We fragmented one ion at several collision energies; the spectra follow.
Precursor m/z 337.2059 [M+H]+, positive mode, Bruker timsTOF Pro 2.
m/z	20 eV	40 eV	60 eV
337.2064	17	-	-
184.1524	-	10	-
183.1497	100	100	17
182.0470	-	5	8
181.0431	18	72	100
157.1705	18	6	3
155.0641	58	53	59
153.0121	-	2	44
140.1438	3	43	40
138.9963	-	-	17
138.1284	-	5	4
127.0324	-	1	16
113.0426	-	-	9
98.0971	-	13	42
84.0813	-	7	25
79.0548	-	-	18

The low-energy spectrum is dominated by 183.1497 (C10H19N2O+), the high-energy spectrum by 181.0431 (C8H9N2OS+).
fragments: 183.1497 C10H19N2O+; 181.0431 C8H9N2OS+; 157.1705 C9H21N2+; 155.0641 C7H11N2S+; 153.0121 C6H5N2OS+; 140.1438 C9H18N+; 138.9963 C5H3N2OS+; 127.0324 C5H7N2S+
formula: C17H28N4OS
smiles: CCCCN1CCC(NC(=O)Nc2nc3c(s2)CCCC3)CC1
